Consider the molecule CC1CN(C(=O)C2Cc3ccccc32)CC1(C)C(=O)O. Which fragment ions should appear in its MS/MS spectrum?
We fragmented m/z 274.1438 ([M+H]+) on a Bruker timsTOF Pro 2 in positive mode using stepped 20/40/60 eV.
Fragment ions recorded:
77.0393 | 9% (C6H5+); 79.0552 | 6% (C6H7+); 96.0812 | 6% (C6H10N+); 103.0551 | 15% (C8H7+); 105.0705 | 40% (C8H9+); 115.0548 | 6% (C9H7+); 117.0578 | 8% (C8H7N+); 132.0811 | 10% (C9H10N+); 142.0869 | 8% (C7H12NO2+); 160.0762 | 30% (C10H10NO+); 228.1387 | 49% (C15H18NO+); 246.1496 | 100% (C15H20NO2+); 256.1342 | 22% (C16H18NO2+); 274.1444 | 38% (C16H20NO3+)
